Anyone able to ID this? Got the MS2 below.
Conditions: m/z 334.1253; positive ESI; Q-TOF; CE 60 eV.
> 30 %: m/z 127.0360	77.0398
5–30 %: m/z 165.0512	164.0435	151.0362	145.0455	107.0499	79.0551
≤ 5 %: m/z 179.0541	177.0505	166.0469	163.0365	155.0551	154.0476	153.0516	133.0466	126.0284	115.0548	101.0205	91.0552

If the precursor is [M+H]+, then M = 334.1253 - 1.0073 = 333.1180 Da.
Neutral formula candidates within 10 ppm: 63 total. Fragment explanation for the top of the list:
C18H17F2NO3 +1.1 ppm, 100%
C13H15N7O4 -1.6 ppm, 100%
C11H14F3N7O2 +5.8 ppm, 100%
Coverage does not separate C18H17F2NO3 from C13H15N7O4; the formula is C18H17F2NO3 (+1.1 ppm, RDBE 10).
Major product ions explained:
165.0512 C10H7F2+, loss of C8H11NO3
164.0435 C10H6F2+, loss of C8H12NO3
151.0362 C9H5F2+, loss of C9H13NO3
127.0360 C7H5F2+, loss of C11H13NO3
126.0284 C7H4F2+, loss of C11H14NO3
Suggested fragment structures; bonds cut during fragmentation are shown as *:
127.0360 *C(*)c1ccc(F)c(F)c1
126.0284 *C(*)c1ccc(F)c(F)c1
Spectrum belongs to 1-[2-(3,4-difluorophenyl)-4-hydroxypyrrolidin-1-yl]-2-phenoxyethan-1-one (C18H17F2NO3); structure given as OC1CC(c2ccc(F)c(F)c2)N(C(=O)COc2ccccc2)C1.
